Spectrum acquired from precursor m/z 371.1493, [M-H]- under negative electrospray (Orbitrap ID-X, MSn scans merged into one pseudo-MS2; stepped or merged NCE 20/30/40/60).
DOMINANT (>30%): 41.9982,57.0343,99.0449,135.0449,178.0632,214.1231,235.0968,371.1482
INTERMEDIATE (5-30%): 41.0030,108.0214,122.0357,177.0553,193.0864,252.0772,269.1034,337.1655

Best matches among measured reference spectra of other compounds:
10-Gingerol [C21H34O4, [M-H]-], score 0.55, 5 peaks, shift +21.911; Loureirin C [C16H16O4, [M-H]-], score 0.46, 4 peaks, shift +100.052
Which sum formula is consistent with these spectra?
C21H24O6
Natural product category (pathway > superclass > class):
Shikimates and Phenylpropanoids > Diarylheptanoids > Linear diarylheptanoids
Q: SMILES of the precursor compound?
COc1cc(CCC(=O)CC(=O)CCc2ccc(O)c(OC)c2)ccc1O
Name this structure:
Tetrahydrocurcumin
Where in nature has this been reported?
Curcuma longa
